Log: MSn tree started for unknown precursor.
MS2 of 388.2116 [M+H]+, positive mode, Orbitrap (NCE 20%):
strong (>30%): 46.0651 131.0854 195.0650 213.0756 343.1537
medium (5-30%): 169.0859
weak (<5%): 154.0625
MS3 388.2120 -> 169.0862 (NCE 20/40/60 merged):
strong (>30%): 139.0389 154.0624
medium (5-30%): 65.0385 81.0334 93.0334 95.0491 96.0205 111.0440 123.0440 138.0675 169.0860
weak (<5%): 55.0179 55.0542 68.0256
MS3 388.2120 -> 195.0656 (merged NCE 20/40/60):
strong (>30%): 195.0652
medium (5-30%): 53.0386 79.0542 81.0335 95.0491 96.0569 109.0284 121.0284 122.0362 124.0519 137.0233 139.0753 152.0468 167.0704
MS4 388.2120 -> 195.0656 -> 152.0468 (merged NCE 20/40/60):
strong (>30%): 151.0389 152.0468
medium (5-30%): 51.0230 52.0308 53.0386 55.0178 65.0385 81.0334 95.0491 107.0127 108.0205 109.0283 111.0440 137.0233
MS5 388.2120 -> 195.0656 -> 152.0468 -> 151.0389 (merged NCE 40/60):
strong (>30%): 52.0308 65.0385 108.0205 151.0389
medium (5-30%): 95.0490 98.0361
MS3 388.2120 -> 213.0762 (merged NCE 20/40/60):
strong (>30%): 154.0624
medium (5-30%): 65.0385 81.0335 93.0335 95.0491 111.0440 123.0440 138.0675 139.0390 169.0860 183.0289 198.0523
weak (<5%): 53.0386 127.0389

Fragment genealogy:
C22H30NO5+ -(C13H17NO2)-> C9H13O3+
C22H30NO5+ -(C12H19NO)-> C10H11O4+ -(C2H3O)-> C8H8O3+ -(H)-> C8H7O3+
C22H30NO5+ -(C12H17N)-> C10H13O5+
Q: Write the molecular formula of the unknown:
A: C22H29NO5
Q: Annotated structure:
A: c1c(C(=O)OCC(CC)(c2ccccc2)N(C)C)cc(OC)c(OC)c1OC
Q: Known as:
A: 2-(dimethylamino)-2-phenylbutyl 3,4,5-trimethoxybenzoate
